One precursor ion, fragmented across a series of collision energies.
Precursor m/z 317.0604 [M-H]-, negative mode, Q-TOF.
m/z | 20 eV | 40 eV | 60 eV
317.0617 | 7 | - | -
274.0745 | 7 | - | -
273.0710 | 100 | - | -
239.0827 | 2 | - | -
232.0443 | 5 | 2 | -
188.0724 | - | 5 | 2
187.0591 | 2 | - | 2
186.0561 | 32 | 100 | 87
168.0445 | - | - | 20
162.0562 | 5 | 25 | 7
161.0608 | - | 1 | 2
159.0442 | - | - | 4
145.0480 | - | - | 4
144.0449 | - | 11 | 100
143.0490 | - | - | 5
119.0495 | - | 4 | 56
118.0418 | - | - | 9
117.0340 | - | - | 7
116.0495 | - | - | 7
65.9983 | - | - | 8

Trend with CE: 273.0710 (C14H13N2O2S-) dominant early, 144.0449 (C9H6NO-) dominant late.
FRAGMENTS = 273.0710 C14H13N2O2S-, 162.0562 C9H8NO2-, 144.0449 C9H6NO-, 119.0495 C8H7O-
FORMULA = C15H14N2O4S
SMILES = O=C(NCCc1nc(C(=O)O)cs1)c1ccc2c(c1)CCO2
